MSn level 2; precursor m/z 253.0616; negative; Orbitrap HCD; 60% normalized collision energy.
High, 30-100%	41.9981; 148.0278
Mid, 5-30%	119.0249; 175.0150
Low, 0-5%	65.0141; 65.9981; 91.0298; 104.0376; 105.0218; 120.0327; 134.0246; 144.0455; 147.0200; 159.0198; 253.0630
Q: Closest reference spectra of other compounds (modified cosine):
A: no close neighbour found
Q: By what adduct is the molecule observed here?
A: [M-H]-
Q: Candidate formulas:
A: C14H10N2O3 (-1.0 ppm), C11H14ClF3O (+1.4 ppm), C8H11N6O2P (+3.0 ppm), C9H10F4N2O2 (+4.1 ppm), C7H16ClN4O2P (-4.2 ppm); 13 CHNOPSFCl formulas within 5 ppm
Q: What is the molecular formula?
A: C14H10N2O3
Q: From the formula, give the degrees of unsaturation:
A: 11
Q: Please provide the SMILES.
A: O=C(Nc1ccc2oc(=O)[nH]c2c1)c1ccccc1
